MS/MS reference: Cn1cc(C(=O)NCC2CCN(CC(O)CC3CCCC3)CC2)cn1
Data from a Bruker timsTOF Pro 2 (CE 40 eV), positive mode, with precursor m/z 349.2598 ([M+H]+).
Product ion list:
major [>30%]: 109.040 [C5H5N2O+]. moderate [5-30%]: 98.097 [C6H12N+], 206.129 [C11H16N3O+], 206.191 [C14H24N+], 224.202 [C14H26NO+], 235.156 [C12H19N4O+], 331.249 [C19H31N4O+], 349.260 [C19H33N4O2+]. minor [<5%]: 110.097 [C7H12N+].
